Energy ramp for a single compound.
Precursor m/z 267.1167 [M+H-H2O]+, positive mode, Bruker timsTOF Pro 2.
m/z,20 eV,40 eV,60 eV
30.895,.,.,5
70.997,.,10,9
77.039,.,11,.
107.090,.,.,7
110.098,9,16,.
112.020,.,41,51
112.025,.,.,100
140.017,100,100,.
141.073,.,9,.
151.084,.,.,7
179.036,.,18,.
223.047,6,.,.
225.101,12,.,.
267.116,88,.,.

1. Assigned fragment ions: 140.017 C6H6NOS+, 112.020 C5H6NS+, 110.098 C7H12N+, 77.039 C6H5+
2. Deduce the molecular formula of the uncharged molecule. C13H20N2O3S
3. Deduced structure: Cc1nc(C)c(C(=O)N(C)CC2(O)CCOCC2)s1
4. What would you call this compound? N-[(4-hydroxyoxan-4-yl)methyl]-N,2,4-trimethyl-1,3-thiazole-5-carboxamide
